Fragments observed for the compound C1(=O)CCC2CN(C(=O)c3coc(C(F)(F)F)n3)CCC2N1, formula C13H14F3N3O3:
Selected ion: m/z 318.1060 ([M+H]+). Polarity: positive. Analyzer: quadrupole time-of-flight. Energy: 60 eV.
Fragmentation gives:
Intense	108.0059 163.9959
Moderate	77.0395 91.0548 96.0812 136.0011
Faint	79.0549 80.0503 81.0706 94.0657 108.0808 182.0070
Collision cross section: 164.6
